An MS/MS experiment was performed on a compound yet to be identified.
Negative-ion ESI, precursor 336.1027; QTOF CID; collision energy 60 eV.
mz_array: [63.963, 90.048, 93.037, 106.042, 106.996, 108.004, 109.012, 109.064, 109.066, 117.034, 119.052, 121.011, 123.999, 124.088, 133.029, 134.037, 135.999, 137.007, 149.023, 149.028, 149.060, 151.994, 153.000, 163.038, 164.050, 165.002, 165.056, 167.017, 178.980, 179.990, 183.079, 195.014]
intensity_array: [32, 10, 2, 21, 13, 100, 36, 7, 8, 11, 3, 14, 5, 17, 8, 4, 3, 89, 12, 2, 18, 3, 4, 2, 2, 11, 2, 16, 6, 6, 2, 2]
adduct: [M-H]-
neutral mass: 337.1096
precursor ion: C15H18N3O4S-
formula: C15H19N3O4S
groups: ester; methoxy; sulfonamide; benzene ring; pyrazole
smiles: COC(=O)c1cccc(S(=O)(=O)Nc2c(C)c(C)nn2C)c1C
